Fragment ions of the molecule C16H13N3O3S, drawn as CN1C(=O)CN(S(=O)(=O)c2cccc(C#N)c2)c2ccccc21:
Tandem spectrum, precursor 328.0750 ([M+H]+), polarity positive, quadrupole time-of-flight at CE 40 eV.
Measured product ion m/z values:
mass:161.071 | height:100
mass:133.076 | height:91
mass:92.050 | height:14
mass:145.076 | height:9
mass:147.055 | height:6
mass:119.060 | height:2
mass:118.053 | height:2
Collision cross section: 172.3
